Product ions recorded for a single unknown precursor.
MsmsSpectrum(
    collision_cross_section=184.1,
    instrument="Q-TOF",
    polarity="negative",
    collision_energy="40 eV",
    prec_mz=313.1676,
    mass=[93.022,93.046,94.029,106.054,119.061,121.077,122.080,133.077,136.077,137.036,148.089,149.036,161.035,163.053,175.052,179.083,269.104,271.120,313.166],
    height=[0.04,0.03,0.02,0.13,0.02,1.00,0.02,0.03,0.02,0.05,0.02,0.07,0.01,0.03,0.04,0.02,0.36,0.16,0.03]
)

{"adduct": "[M-H]-", "neutral_mass": "314.1743", "precursor_ion": "C17H21N4O2-", "fragments": "271.120 C14H15N4O2-, 269.104 C14H13N4O2-, 175.052 C9H7N2O2-, 149.036 C7H5N2O2-, 137.036 C6H5N2O2-, 133.077 C8H9N2-, 121.077 C7H9N2-, 106.054 C6H6N2-", "neutral_losses": "C3H6 (propene) to 271.120", "formula": "C17H22N4O2", "rdbe": "9", "smiles": "CC(C)Oc1cncc(C(=O)N2CCC(c3ncc[nH]3)CC2)c1"}
